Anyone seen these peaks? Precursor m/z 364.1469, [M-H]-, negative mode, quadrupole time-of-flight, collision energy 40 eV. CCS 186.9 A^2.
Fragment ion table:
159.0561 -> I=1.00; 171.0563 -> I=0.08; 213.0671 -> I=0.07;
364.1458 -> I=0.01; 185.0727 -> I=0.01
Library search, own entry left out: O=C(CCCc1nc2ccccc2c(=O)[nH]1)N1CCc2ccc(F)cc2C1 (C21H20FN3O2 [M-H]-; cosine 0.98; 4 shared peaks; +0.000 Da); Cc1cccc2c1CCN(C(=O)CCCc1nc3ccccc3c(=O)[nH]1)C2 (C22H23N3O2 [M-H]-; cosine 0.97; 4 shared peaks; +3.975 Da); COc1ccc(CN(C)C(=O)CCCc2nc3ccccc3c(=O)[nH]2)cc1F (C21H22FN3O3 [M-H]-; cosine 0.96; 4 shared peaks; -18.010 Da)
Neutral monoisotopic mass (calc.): 365.1540
Which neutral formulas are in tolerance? C21H20FN3O2 (+0.6 ppm), C17H29Cl2NO3 (+4.7 ppm), C21H23N3OS (-5.5 ppm); 70 CHNOPSFCl formulas within 10 ppm
Chemical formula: C21H20FN3O2
Translate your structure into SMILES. O=C(CCCc1nc2ccccc2c(=O)[nH]1)N1CCc2cc(F)ccc2C1
